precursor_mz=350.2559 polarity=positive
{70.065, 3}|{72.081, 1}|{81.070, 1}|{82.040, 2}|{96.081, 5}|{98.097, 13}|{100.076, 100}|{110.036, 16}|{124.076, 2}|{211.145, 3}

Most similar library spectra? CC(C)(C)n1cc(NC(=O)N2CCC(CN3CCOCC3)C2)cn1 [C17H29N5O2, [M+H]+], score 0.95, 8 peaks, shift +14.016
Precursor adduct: [M+H]+
If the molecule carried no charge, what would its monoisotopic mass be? 349.2478
Provide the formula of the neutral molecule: C18H31N5O2
What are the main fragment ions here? 211.145 C11H19N2O2+; 110.036 C4H4N3O+; 100.076 C5H10NO+; 98.097 C6H12N+; 96.081 C6H10N+; 70.065 C4H8N+
Which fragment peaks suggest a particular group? 100.076 = methylene-morpholinium
What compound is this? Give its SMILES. N(C(=O)N1CCCC(CN2CCOCC2)C1)c1cnn(C(C)(C)C)c1
Instrument: Bruker timsTOF Pro 2
Collision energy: 60 eV
CCS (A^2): 189.3
